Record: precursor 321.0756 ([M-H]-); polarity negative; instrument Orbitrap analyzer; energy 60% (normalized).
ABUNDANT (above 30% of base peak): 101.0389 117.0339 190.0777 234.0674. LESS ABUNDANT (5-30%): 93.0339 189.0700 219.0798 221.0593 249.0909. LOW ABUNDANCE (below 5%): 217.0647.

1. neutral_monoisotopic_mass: 322.0841
2. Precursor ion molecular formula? C19H13O5-
3. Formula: C19H14O5
4. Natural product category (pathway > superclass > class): Shikimates and Phenylpropanoids > Diazotetronic acids and derivatives
5. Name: vulpinic acid
6. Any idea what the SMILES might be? COC(=O)C(=C1OC(=O)C(c2ccccc2)=C1O)c1ccccc1
7. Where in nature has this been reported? Pulveroboletus ravenelii, Tylimanthus tenellus, Letharia vulpina, among others
